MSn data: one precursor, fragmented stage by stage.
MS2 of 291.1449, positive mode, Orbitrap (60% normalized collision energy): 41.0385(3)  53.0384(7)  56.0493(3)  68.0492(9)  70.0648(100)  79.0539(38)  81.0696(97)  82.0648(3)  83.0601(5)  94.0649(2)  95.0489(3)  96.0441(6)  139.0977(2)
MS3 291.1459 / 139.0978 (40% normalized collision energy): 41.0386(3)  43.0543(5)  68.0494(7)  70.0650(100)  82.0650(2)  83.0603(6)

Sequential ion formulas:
C14H19N4O3+, minus C8H8O3 gives C6H11N4+
Adduct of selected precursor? [M+H]+
Which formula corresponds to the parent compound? C14H18N4O3
Structural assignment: O=C(O)c1cn(C2CCN(C(=O)C3CC=CCC3)C2)nn1
